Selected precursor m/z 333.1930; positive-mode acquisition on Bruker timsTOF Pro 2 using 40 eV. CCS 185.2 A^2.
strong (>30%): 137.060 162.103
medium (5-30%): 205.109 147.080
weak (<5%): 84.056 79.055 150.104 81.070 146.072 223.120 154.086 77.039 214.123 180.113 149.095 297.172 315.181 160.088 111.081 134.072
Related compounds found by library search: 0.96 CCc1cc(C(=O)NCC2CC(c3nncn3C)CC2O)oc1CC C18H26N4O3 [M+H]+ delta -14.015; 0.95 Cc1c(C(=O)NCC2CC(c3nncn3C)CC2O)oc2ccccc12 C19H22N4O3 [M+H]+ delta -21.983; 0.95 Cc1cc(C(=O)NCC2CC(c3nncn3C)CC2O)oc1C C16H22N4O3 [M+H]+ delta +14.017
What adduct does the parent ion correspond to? [M+H]+
Best-fit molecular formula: C17H24N4O3
Fragment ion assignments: 205.109 C10H13N4O+; 162.103 C9H12N3+; 137.060 C8H9O2+; 84.056 C3H6N3+; 79.055 C6H7+
Give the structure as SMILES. CCc1oc(C(=O)NCC2CC(c3nncn3C)CC2O)cc1C
